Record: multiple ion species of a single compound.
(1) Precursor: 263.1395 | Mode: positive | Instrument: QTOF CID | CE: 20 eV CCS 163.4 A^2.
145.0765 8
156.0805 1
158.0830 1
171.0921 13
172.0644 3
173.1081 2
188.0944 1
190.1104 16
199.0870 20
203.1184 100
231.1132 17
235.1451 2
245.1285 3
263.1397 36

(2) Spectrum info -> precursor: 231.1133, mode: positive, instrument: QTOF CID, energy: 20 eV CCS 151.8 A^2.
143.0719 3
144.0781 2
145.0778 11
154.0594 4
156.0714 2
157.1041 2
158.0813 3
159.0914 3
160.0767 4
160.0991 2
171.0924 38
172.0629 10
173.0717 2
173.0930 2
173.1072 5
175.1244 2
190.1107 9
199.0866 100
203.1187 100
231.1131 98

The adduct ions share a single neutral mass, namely 262.1322 from 263.1395 as [M+H]+, 262.1322 from 231.1133 as [M+H-CH3OH]+.
1. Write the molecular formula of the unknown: C14H18N2O3
2. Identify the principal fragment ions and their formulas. from the [M+H-CH3OH]+ precursor, 203.1187 C12H15N2O+, 199.0866 C12H11N2O+, 172.0629 C10H8N2O+, 171.0924 C11H11N2+, 145.0778 C9H9N2+
3. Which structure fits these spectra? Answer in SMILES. COCCn1ccc2cc(NC(=O)COC)ccc21
